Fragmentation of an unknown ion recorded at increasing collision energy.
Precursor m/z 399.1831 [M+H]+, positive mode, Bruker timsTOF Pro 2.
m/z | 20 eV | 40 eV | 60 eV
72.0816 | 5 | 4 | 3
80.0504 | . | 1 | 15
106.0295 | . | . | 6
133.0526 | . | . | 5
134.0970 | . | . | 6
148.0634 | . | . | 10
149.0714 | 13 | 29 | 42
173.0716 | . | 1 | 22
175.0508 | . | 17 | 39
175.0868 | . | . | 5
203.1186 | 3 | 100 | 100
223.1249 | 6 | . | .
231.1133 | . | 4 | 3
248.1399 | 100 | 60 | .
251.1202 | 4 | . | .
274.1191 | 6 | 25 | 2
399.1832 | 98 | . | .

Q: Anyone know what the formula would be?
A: C21H23FN4O3
Q: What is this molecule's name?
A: 2-({[(4-fluorophenyl)methyl]carbamoyl}amino)-N-(2-methyl-1,3-benzoxazol-6-yl)pentanamide
Q: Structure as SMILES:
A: CCCC(NC(=O)NCc1ccc(F)cc1)C(=O)Nc1ccc2nc(C)oc2c1
